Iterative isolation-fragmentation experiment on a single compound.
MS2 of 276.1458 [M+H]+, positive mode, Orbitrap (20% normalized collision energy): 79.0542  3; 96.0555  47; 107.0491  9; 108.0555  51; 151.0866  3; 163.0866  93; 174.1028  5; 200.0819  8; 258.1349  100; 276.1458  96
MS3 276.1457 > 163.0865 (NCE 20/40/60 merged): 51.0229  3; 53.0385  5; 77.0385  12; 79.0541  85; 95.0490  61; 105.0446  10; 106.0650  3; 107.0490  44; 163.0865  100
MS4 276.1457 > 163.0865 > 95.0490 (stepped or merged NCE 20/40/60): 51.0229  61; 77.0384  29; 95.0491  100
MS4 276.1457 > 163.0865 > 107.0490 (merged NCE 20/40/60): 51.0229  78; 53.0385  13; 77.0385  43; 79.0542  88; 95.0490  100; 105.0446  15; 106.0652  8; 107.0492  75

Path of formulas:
C13H18N5O2+ -(C4H7N3O)-> C9H11N2O+ -(C3H4N2)-> C6H7O+
C13H18N5O2+ -(C4H7N3O)-> C9H11N2O+ -(C2H4N2)-> C7H7O+
Formula	C13H17N5O2
Smiles	Cc1noc(C2CC(O)C(CNc3cnccn3)C2)n1
